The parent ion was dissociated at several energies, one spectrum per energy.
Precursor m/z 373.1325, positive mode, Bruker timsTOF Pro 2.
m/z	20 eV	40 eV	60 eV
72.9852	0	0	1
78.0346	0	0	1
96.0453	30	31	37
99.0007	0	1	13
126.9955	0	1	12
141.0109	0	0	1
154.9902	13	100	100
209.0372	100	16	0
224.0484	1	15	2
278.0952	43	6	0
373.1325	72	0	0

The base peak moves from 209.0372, C11H10ClO2+, at the lowest energy to 154.9902, C7H4ClO2+, at the highest.
{"adduct": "[M+H]+", "formula": "C20H21ClN2O3", "smiles": "O=C(c1ccc(OC2CCC2)cc1Cl)N1CCC(Oc2ccncc2)C1"}
